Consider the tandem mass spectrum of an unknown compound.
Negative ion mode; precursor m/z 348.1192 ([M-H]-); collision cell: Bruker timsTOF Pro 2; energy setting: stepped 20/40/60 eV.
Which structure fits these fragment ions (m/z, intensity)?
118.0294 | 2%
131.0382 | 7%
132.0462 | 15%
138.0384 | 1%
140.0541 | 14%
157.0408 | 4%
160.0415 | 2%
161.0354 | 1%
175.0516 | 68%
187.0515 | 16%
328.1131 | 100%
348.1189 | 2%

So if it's [M-H]-, the molecule itself is 348.1192 + 1.0073 = 349.1265 Da.
Mass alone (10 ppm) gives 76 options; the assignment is C17H20FN3O2S, error +1.3 ppm, RDBE 9.
Main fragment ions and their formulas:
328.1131 C17H18N3O2S-, loss of hydrogen fluoride (FH)
187.0515 C10H7N2O2-, loss of C7H12FNS
175.0516 C9H7N2O2-, loss of C8H12FNS
157.0408 C9H5N2O-, loss of C8H14FNOS
140.0541 C7H10NS-, loss of C10H9FN2O2
Give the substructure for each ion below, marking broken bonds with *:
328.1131 *c1ccc(C(=O)NCCc2nc(CC)c(C)s2)cc1NC(C)=O
187.0515 *CNC(=O)c1ccc(*)c(NC(C)=O)c1
175.0516 *NC(=O)c1ccc(*)c(NC(C)=O)c1
140.0541 *Cc1nc(CC)c(C)s1
Compound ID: 3-acetamido-N-[2-(4-ethyl-5-methyl-1,3-thiazol-2-yl)ethyl]-4-fluorobenzamide; molecular formula C17H20FN3O2S; SMILES CCc1nc(CCNC(=O)c2ccc(F)c(NC(C)=O)c2)sc1C
